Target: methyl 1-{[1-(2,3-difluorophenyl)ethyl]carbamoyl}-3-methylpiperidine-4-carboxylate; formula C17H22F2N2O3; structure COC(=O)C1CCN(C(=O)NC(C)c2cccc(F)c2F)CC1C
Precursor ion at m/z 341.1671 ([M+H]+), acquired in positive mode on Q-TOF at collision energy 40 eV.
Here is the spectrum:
81.0704 0.08 "C6H9+"
93.0579 0.05
96.0814 0.03 "C6H10N+"
98.0606 0.02 "C5H8NO+"
98.0973 1.00 "C6H12N+"
101.0390 0.04 "C8H5+"
108.0815 0.10
112.1124 0.02 "C7H14N+"
121.0455 0.04
124.0763 0.11
126.0920 0.98 "C7H12NO+"
141.0519 0.38 "C8H7F2+"
141.0917 0.03 "C8H13O2+"
152.0712 0.02
156.1029 0.27 "C8H14NO2+"
158.1184 0.70 "C8H16NO2+"
184.0979 0.02 "C9H14NO3+"
CCS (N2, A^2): 176.4
